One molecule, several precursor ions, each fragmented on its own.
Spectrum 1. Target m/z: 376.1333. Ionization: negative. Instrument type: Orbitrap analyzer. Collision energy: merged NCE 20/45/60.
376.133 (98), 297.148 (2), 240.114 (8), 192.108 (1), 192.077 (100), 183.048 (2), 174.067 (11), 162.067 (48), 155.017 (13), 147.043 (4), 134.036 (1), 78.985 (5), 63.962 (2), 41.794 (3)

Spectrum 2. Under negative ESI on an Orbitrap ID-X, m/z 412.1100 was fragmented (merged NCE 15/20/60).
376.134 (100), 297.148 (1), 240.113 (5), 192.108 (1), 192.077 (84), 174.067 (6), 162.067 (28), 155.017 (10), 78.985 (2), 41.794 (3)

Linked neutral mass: 377.1406 from 376.1333 as [M-H]-, 377.1406 from 412.1100 as [M+Cl]-
Formula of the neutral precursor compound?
C18H23N3O4S
Exercise: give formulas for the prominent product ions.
from the [M+Cl]- precursor, 376.134 C18H22N3O4S-; 192.077 C9H10N3O2-; 174.067 C9H8N3O-; 162.067 C8H8N3O-; 155.017 C7H7O2S-
Which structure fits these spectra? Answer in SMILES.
CCc1ccc(S(C)(=O)=O)cc1C(=O)Nc1cc(C2CCOCC2)[nH]n1
